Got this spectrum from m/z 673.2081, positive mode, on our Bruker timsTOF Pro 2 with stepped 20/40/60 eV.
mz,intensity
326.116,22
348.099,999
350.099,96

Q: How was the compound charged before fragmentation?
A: [2M+Na]+
Q: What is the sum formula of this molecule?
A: C14H19N3O4S
